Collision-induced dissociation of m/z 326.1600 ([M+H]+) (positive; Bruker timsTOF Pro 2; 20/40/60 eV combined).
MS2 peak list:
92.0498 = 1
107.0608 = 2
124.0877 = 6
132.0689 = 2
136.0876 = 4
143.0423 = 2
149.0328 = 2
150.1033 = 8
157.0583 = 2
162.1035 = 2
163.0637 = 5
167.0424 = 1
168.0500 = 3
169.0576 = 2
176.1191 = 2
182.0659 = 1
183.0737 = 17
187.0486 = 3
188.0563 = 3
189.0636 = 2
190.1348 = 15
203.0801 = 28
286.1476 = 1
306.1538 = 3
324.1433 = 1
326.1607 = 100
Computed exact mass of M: 325.1514. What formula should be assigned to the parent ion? C15H19F3N5+. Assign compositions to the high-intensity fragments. 203.0801 C9H10F3N2+; 190.1348 C11H16N3+; 183.0737 C9H9F2N2+; 150.1033 C8H12N3+; 124.0877 C6H10N3+. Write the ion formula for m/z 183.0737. C9H9F2N2+. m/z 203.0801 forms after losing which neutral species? C6H9N3. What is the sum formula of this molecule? C15H18F3N5. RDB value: 8. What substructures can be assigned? aniline nitrogen, piperidine, imidazole, pyrimidine, trifluoromethyl. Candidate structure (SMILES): Cc1cnc(N2CCCC(c3ncc(C(F)(F)F)[nH]3)C2)nc1C.
